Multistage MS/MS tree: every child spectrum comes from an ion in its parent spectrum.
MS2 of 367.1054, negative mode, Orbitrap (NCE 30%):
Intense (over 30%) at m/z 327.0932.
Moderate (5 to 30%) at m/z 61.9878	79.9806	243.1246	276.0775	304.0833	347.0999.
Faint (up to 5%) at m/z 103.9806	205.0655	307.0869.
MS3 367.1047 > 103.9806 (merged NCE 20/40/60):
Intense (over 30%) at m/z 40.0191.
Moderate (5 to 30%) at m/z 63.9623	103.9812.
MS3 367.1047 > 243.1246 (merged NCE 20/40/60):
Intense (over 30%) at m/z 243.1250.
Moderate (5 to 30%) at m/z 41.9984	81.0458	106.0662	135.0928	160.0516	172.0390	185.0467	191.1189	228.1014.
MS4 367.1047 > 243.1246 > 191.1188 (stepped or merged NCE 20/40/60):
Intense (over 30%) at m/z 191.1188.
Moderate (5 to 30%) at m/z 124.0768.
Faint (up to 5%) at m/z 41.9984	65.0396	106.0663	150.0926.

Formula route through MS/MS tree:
C13H18F3N4O3S- -(C11H16F3N3O)-> C2H2NO2S-
{"adduct": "[M-H]-", "formula": "C13H19F3N4O3S", "smiles": "Cc1nn(CC(F)(F)F)cc1C(=O)N1CCCC(CS(N)(=O)=O)C1"}
